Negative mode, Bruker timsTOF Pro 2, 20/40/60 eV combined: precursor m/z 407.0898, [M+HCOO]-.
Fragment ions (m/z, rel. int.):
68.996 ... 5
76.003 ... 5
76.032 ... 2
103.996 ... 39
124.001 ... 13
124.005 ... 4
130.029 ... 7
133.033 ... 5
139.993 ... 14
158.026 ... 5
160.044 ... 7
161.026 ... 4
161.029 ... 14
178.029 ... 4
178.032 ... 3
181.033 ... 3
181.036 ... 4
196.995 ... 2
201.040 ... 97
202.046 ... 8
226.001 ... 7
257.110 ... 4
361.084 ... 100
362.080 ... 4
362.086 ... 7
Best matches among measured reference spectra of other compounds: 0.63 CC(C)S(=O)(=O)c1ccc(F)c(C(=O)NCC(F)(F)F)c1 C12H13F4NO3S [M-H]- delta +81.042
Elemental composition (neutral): C15H17F3N2O3S
What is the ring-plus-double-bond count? 7
Give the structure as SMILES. c1cc(C(=O)NCC(F)(F)F)ccc1S(=O)(=O)N(CC=C)C1CC1
Any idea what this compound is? 4-[cyclopropyl(prop-2-en-1-yl)sulfamoyl]-N-(2,2,2-trifluoroethyl)benzamide
